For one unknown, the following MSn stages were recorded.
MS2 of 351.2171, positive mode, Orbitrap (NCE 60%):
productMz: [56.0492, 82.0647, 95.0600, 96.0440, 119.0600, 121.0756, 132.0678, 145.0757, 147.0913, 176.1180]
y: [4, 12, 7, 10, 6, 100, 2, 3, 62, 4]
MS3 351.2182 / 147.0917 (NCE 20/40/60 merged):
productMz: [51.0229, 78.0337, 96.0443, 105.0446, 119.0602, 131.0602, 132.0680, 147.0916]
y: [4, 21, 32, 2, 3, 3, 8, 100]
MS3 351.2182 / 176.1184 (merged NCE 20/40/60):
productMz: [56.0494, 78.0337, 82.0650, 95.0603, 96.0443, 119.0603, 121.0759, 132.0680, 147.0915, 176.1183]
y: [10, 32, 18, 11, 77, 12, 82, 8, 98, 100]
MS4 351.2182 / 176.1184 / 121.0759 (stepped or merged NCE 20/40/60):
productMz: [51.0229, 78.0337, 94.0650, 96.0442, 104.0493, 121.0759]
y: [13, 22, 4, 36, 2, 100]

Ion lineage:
C21H27N4O+, minus C12H16N2O gives C9H11N2+
C21H27N4O+, minus C11H13NO gives C10H14N3+, minus C3H5N gives C7H9N2+
1. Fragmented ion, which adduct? [M+H]+
2. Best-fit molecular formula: C21H26N4O
3. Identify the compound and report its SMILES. O=C(CN1CCN(c2ccccn2)CC1)N1CC(Cc2ccccc2)C1
